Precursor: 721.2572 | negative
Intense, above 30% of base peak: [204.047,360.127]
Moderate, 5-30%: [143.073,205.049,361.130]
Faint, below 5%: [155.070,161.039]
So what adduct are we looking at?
[2M-H]-
What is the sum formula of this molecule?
C19H20FNO5
Total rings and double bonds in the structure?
10
Canonical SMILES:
O=C(NCC(C(=O)O)C1CCOCC1)c1ccc(-c2ccc(F)cc2)o1
Which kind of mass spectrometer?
Bruker timsTOF Pro 2
Collision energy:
60 eV
Collision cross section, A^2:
257.1
